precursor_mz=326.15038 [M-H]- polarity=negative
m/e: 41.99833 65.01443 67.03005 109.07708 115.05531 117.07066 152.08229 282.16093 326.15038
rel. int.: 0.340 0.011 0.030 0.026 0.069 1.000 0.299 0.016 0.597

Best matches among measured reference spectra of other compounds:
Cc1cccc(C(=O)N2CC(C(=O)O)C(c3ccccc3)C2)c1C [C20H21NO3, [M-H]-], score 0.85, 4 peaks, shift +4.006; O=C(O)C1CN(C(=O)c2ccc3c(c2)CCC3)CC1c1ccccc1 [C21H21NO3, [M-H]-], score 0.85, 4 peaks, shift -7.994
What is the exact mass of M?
327.1583
From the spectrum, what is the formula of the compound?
C18H21N3O3
For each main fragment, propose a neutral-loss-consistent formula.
152.08229 C7H10N3O-, 117.07066 C9H9-, 115.05531 C9H7-, 41.99833 CNO-
SMILES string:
c1(C(=O)N2CC(C(=O)O)C(c3ccccc3)C2)ccn(C(C)C)n1
Which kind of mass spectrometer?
Orbitrap ID-X, MSn scans merged into one pseudo-MS2
CE:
stepped or merged NCE 20/30/40/60
